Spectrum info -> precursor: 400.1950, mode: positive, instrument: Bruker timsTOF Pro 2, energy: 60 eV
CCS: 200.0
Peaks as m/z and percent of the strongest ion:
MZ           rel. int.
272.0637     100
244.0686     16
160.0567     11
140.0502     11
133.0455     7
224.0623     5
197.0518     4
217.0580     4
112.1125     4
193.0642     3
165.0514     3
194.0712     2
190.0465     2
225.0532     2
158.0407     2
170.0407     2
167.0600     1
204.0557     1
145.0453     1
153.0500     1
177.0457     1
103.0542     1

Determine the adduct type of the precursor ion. [M+H]+
Elemental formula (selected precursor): C21H24F2N5O+
Main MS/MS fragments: 272.0637 C14H8F2N3O+; 244.0686 C13H8F2N3+; 224.0623 C13H7FN3+; 112.1125 C7H14N+
Proposed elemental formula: C21H23F2N5O
List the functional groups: amide, secondary amine, benzene ring, piperidine, pyrazole, pyrimidine
Structure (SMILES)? C1CNCCC1CCNC(=O)c1cnn2c(C(F)F)cc(-c3ccccc3)nc12
